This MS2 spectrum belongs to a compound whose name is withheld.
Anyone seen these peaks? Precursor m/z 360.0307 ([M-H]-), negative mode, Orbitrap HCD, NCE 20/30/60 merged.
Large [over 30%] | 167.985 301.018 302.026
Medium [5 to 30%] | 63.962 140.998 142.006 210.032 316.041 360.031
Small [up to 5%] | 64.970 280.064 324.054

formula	C14H16ClNO6S
smiles	O=C(O)COc1ccc(NC(=O)CC2CCS(=O)(=O)C2)cc1Cl
